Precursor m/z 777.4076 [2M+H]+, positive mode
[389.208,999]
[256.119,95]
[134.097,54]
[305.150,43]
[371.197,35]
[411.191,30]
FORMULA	C21H28N2O5
FRAGMENTS	389.208 C21H29N2O5+, 371.197 C21H27N2O4+, 305.150 C16H21N2O4+, 256.119 C12H18NO5+, 134.097 C9H12N+
SMILES	c1cc(C)c(C)c(N2CC(C(=O)N(CCC(=O)O)C3CCOCC3)CC2=O)c1
INSTRUMENT	Bruker timsTOF Pro 2
COLLISION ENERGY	40 eV
CCS	276.6
